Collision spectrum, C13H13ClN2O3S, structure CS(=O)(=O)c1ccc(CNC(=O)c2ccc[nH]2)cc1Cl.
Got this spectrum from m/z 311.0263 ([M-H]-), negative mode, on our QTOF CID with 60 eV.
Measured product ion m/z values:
- dominant (over 30%): 91.031 [C5H3N2-] 118.066
- intermediate (5 to 30%): 66.036 [C4H4N-] 78.986 [CH3O2S-] 102.035 [C7H4N-]
- minor (up to 5%): 63.963 [O2S-] 116.052 144.043 144.047
CCS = 173.4
